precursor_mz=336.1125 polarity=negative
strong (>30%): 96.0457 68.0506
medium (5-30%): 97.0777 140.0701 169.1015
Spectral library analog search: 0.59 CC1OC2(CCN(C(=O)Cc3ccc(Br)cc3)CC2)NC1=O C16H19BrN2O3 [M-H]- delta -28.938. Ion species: [M-H]-. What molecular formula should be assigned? C16H20ClN3O3. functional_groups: lactam; urea; benzene ring; piperidine; aryl chloride. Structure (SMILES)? CC1OC2(CCN(C(=O)NCc3ccccc3Cl)CC2)NC1=O. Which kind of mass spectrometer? Bruker timsTOF Pro 2. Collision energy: 60 eV. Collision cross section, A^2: 181.3.
